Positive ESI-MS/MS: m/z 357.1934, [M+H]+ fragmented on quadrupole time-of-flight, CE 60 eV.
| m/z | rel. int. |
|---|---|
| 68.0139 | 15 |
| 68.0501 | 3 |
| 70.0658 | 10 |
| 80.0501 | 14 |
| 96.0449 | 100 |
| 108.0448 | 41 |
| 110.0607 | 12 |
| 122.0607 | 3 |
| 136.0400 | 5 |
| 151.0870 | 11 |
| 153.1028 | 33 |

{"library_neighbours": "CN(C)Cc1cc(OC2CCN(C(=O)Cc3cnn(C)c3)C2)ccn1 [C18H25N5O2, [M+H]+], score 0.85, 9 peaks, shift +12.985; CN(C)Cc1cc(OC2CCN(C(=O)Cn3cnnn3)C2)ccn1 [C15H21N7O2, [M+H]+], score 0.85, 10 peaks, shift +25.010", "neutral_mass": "356.1848", "candidate_formulas": "C9H22F6N8 (-2.9 ppm), C19H24N4O3 (+3.6 ppm), C15H29FO8 (+4.1 ppm), C13H29FN4O4S (-9.1 ppm); 49 CHNOPSFCl formulas within 10 ppm", "formula": "C19H24N4O3", "fragments": "153.1028 C8H13N2O+; 151.0870 C8H11N2O+; 110.0607 C6H8NO+; 108.0448 C6H6NO+; 96.0449 C5H6NO+; 80.0501 C5H6N+; 70.0658 C4H8N+; 68.0139 C3H2NO+", "smiles": "C1CC(Oc2ccnc(CN(C)C)c2)CN1C(=O)c1conc1C1CC1"}
